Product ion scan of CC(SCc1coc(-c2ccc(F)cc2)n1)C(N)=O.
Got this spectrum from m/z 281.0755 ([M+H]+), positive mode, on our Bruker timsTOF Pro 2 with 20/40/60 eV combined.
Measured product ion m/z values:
m/z 121.0454(100), 176.0513(48) "C10H7FNO+", 101.0390(39), 236.0547(30) "C12H11FNOS+", 148.0562(21) "C9H7FN+", 281.0765(9) "C13H14FN2O2S+", 75.0228(6) "C6H3+", 264.0490(4) "C13H11FNO2S+"
